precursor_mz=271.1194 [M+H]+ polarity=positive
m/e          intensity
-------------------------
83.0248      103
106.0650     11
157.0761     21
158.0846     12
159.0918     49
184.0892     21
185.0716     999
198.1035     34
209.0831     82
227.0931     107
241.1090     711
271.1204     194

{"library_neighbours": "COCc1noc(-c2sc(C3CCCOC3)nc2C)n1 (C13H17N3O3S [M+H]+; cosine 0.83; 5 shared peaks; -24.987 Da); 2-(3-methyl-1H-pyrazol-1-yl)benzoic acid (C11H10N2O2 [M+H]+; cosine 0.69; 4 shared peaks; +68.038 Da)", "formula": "C14H14N4O2", "fragments": "241.1090 C13H13N4O+, 227.0931 C12H11N4O+, 209.0831 C12H9N4+, 159.0918 C10H11N2+, 83.0248 C3H3N2O+", "neutral_losses": "CH2O (formaldehyde) to 241.1090", "smiles": "COCc1noc(-c2cc(C)n(-c3ccccc3)n2)n1", "instrument": "Bruker timsTOF Pro 2", "collision_energy": "20 eV", "ccs": "162.5"}
